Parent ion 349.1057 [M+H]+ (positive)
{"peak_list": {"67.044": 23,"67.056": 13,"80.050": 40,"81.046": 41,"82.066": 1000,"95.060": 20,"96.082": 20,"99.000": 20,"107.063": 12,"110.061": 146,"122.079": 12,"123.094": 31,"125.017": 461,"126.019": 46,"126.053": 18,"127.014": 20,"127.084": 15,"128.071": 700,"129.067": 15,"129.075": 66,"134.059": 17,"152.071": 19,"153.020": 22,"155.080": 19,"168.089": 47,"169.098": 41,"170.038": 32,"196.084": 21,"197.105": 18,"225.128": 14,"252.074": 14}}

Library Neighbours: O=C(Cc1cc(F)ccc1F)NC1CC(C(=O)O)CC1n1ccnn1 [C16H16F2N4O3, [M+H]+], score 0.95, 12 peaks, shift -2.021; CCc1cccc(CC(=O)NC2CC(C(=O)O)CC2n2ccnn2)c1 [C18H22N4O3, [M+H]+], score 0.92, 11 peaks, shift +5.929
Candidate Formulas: C16H17ClN4O3 (-1.4 ppm), C19H18F2O2S (-3.3 ppm), C15H22FO4PS (+6.8 ppm); 106 CHNOPSFCl formulas within 10 ppm
Formula: C16H17ClN4O3
Precursor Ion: C16H18ClN4O3+
Fragments: 128.071 C6H10NO2+; 125.017 C7H6Cl+; 82.066 C5H8N+
Groups: carboxylic acid; amide; benzene ring; aryl chloride
Smiles: O=C(Cc1ccc(Cl)cc1)NC1CC(C(=O)O)CC1n1ccnn1
Instrument: Bruker timsTOF Pro 2
Collision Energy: 40 eV
Ccs: 171.8
